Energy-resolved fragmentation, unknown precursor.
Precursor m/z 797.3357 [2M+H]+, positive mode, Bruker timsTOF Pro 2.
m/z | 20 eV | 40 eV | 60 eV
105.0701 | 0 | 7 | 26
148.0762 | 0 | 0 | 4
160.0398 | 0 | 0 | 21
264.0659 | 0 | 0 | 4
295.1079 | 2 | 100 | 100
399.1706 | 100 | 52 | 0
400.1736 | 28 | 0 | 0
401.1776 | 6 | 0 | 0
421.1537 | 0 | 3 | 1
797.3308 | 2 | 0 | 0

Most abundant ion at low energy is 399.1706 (C25H23N2O3+); at high energy it is 295.1079 (C17H15N2O3+).
Fragments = 399.1706 C25H23N2O3+, 295.1079 C17H15N2O3+, 160.0398 C9H6NO2+, 105.0701 C8H9+
Formula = C25H22N2O3
Smiles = CC(c1ccccc1)N(C)C(=O)c1ccc(CN2C(=O)c3ccccc3C2=O)cc1
